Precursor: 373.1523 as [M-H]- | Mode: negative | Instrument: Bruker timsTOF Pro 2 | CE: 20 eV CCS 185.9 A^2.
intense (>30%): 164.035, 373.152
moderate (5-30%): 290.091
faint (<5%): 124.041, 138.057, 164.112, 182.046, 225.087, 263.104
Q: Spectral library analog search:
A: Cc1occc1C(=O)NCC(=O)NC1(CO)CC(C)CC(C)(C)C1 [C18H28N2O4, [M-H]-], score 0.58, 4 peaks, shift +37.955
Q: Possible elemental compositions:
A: C18H22N4O5 (+1.5 ppm), C14H30O9S (-3.9 ppm), C14H32FN2O2PS2 (-8.3 ppm); 94 CHNOPSFCl formulas within 10 ppm
Q: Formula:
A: C18H22N4O5
Q: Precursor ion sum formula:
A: C18H21N4O5-
Q: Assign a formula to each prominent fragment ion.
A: 164.035 C8H6NO3-
Q: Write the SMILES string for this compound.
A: Cc1cc(O)cc(=O)n1CC(=O)N1CCOC(C)C1c1nc(C2CC2)no1
